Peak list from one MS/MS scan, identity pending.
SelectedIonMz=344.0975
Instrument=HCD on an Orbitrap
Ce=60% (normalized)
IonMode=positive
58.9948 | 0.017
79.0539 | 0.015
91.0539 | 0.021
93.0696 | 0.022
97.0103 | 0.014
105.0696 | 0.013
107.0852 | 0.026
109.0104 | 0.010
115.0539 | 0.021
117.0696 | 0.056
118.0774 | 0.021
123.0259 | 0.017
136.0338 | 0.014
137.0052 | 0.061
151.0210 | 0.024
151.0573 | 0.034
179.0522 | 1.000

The [M+H]+ assignment implies a neutral mass of 344.0975 - 1.0073 = 343.0902 Da.
Only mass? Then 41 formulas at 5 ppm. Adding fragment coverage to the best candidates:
C16H14FN5OS -0.2 ppm, 100%
C15H21NO4S2 -2.8 ppm, 100%
C13H15F2N5O2S -3.6 ppm, 100%
Result: C15H21NO4S2 (-2.8 ppm, RDBE 6). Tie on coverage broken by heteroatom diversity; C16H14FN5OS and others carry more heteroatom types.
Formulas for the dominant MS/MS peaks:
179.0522 C10H11OS+, loss of C5H11NO3S
151.0573 C9H11S+, loss of C6H11NO4S
137.0052 C7H5OS+, loss of C8H17NO3S
Substructures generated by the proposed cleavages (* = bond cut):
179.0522 *C(=O)c1cc2c(s1)CCC(C)C2
151.0573 *c1cc2c(s1)CCC(C)C2
Structure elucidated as CC1CCc2sc(C(=O)NS(=O)(=O)CC3CCCO3)cc2C1; its formula is C15H21NO4S2.
